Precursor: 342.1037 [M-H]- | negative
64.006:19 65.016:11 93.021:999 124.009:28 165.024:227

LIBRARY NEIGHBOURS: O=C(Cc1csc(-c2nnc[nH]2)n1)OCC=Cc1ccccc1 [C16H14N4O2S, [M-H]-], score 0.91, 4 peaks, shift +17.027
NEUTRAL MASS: 343.1103
FORMULA: C16H17N5O2S
FRAGMENTS: 165.024 C6H5N4S-
SMILES: Cc1cccc(CCCOC(=O)c2sc(-c3nnc[nH]3)nc2C)n1
NAME: 3-(6-methylpyridin-2-yl)propyl 4-methyl-2-(4H-1,2,4-triazol-3-yl)-1,3-thiazole-5-carboxylate
INSTRUMENT: Bruker timsTOF Pro 2
COLLISION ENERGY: 60 eV
CCS: 182.2
